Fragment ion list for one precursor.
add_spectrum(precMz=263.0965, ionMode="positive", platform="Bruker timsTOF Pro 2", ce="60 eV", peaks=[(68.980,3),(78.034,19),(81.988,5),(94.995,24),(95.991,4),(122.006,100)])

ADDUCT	[M+H]+
FORMULA	C12H14N4OS
SMILES	CC(C)(C)c1nnc(NCc2cc(C#N)cs2)o1
